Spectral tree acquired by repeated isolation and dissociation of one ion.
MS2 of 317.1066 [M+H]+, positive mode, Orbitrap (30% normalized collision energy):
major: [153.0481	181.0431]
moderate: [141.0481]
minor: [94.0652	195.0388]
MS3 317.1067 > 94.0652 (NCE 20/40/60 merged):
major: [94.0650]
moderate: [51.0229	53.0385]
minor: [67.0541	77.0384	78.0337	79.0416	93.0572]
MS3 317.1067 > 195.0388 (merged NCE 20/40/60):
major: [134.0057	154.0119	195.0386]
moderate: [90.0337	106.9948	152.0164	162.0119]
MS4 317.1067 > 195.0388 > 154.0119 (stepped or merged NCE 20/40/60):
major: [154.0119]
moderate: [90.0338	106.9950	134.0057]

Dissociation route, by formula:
C15H17N4O2S+ -(C9H9N3O2S)-> C6H8N+
What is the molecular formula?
C15H16N4O2S
Any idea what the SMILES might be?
Cc1cc(C)nc(SCC(=O)NN=Cc2cccc(O)c2)n1
